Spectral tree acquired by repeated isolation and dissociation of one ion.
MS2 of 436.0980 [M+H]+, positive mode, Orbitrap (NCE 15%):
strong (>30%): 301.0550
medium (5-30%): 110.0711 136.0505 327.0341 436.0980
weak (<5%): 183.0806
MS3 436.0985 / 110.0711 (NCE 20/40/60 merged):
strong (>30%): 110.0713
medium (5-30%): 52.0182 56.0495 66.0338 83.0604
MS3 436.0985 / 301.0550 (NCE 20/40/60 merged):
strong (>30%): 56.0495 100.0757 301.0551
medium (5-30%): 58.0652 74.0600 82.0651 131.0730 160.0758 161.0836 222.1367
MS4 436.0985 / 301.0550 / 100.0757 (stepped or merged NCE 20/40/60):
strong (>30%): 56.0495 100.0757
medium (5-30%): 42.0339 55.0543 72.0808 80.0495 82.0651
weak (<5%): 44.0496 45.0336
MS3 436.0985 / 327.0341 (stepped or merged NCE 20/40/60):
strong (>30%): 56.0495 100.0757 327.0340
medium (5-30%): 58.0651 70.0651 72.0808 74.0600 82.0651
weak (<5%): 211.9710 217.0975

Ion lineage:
C18H23BrN5O3+, minus C13H15BrN2O3 gives C5H8N3+
C18H23BrN5O3+, minus C6H5N3O gives C12H18BrN2O2+, minus C7H8BrNO gives C5H10NO+
C18H23BrN5O3+, minus C5H7N3 gives C13H16BrN2O3+
- Anyone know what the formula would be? C18H22BrN5O3
- Elucidated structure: Cc1cnc(NC(=O)Nc2cc(Br)c(C)cc2OCC2CNCCO2)cn1
- What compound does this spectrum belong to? Rabusertib
